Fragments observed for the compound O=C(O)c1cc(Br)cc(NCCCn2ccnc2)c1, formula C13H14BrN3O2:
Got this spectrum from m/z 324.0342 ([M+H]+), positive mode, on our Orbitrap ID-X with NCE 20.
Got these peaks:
       MZ intensity
 324.0337       100
  69.0446        46
 255.9965        23
 306.0235        18
 227.9655        12
 177.0784         5
